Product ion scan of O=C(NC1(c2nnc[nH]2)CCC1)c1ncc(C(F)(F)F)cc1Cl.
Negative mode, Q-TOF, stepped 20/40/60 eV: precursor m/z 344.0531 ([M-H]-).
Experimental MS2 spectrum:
Abundant (> 30 %):
120.0563 [C6H6N3-] 280.0471
Less abundant (5–30 %):
92.0249 [C4H2N3-] 135.0302 [C5H3N4O-] 93.0328
Low abundance (≤ 5 %):
179.9800 308.0714
CCS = 178.0
